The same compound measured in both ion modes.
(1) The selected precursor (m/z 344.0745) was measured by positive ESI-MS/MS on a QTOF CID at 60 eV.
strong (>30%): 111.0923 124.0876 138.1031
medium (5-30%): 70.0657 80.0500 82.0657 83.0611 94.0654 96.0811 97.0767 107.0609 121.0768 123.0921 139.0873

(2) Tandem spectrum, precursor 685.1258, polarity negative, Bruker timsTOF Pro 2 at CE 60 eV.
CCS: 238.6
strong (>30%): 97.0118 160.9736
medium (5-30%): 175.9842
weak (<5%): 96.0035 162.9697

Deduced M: 343.0672 from 344.0745 as [M+H]+, 343.0665 from 685.1258 as [2M-H]-.
1. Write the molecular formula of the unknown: C13H17N3O4S2
2. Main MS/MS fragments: from the [2M-H]- precursor, 175.9842 C5H6NO2S2-; 160.9736 C5H5O2S2-; 97.0118 C5H5S-
3. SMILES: Cc1ccsc1S(=O)(=O)NC(C(=O)O)c1c(C)nn(C)c1C
